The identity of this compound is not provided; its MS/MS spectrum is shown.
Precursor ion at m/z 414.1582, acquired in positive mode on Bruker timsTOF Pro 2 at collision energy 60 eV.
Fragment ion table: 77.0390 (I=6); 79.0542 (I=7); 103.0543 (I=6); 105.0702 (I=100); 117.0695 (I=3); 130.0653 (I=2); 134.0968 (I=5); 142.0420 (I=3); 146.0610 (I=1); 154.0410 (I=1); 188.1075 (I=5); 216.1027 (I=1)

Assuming [M+H]+, subtracting the adduct gives 414.1582 - 1.0073 = 413.1509 Da for the neutral.
Elemental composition C22H24ClN3O3 (+0.7 ppm, RDBE 12), picked from 143 formulas within 10 ppm.
Main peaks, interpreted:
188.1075 C12H14NO+, loss of C10H11ClN2O2
142.0420 C7H9ClN+, loss of C15H16N2O3
134.0968 C9H12N+, loss of C13H13ClN2O3
105.0702 C8H9+, loss of C14H16ClN3O3
103.0543 C8H7+, loss of C14H18ClN3O3
79.0542 C6H7+, loss of C16H18ClN3O3
77.0390 C6H5+, loss of C16H20ClN3O3; phenyl
Which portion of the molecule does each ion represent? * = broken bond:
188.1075 *C1CC(=O)N(CCc2ccccc2)C1
142.0420 *Nc1cccc(Cl)c1C
134.0968 *CN(*)CCc1ccccc1
105.0702 *CCc1ccccc1
Output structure Cc1c(Cl)cccc1NC(=O)CNC(=O)C1CC(=O)N(CCc2ccccc2)C1, formula C22H24ClN3O3.
